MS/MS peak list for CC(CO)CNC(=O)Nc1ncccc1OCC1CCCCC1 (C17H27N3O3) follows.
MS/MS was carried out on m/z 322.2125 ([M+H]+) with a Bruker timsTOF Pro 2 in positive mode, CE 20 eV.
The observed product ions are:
m/z (Th) | 90.0916 | 111.0559 | 137.0348 | 207.1497 | 226.1186 | 233.1291 | 322.2133
Int. | 29 | 4 | 10 | 15 | 3 | 67 | 100
Collision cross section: 183.1
